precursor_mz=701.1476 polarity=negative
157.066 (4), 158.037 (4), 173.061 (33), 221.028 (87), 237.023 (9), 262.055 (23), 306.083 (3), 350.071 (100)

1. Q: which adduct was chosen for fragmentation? [2M-H]-
2. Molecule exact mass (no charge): 351.0777
3. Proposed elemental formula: C16H17NO6S
4. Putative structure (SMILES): COc1ccc(S(=O)(=O)N2CCOCC2C(=O)O)c2ccccc12
5. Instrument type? Bruker timsTOF Pro 2
6. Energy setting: 40 eV
7. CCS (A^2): 239.4
